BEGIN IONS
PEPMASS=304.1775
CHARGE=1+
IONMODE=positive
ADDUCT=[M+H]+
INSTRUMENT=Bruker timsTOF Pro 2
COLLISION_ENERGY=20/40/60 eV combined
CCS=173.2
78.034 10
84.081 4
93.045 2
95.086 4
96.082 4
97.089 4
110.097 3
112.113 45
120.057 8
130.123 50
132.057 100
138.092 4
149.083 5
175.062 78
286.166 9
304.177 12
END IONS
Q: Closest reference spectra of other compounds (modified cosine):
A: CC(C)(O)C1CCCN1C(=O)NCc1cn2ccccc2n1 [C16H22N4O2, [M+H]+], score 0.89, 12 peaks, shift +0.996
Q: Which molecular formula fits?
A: C15H21N5O2
Q: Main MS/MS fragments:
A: 175.062 C8H7N4O+; 132.057 C7H6N3+; 130.123 C7H16NO+
Q: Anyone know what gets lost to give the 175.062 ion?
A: C7H15NO
Q: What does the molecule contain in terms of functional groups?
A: alcohol; urea; pyridine; pyrrolidine
Q: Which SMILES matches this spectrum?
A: CC(C)(O)C1CCCN1C(=O)NCc1nnc2ccccn12
